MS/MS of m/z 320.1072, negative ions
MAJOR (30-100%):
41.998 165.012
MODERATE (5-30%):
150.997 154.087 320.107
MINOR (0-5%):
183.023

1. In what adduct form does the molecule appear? [M-H]-
2. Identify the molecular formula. C15H19N3O3S
3. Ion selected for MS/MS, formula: C15H18N3O3S-
4. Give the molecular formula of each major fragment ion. 165.012 C7H5N2OS-; 150.997 C6H3N2OS-; 41.998 CNO-
5. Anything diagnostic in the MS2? 41.998 = cyanate
6. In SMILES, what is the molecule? s1ccc2c(=O)n(CC(=O)NCC3(O)CCCCC3)cnc12
7. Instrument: Orbitrap ID-X
8. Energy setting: NCE 30
